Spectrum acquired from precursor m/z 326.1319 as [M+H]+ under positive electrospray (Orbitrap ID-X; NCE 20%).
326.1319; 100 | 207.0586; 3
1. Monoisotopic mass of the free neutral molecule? 325.1249
2. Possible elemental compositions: C10H20F5N3OS (-0.3 ppm), C18H19N3OS (-0.8 ppm), C15H17F2N3O3 (+2.5 ppm), C12H22Cl2FN5 (+3.1 ppm); 22 CHNOPSFCl formulas within 5 ppm
3. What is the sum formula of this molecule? C18H19N3OS
4. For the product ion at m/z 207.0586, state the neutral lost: C8H9N
5. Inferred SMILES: COc1cccc2sc(N3CCN(c4ccccc4)CC3)nc12
